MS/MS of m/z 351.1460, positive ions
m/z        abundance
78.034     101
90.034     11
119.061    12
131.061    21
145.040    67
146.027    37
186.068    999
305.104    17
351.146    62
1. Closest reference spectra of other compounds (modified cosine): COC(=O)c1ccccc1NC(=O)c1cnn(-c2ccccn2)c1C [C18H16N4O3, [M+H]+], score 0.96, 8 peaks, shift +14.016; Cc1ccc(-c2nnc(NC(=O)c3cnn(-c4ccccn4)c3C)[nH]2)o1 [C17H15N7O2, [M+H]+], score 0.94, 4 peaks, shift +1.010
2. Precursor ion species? [M+H]+
3. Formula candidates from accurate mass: C19H18N4O3 (+2.4 ppm), C9H25ClFN6O3P (-3.2 ppm), C16H22ClF3N2O (+4.1 ppm); 74 CHNOPSFCl formulas within 10 ppm
4. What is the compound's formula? C19H18N4O3
5. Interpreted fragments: 186.068 C10H8N3O+, 78.034 C5H4N+
6. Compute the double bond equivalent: 13
7. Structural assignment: CCOC(=O)c1ccccc1NC(=O)c1cnn(-c2ccccn2)c1C
8. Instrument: Bruker timsTOF Pro 2
9. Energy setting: stepped 20/40/60 eV
10. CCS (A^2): 187.0
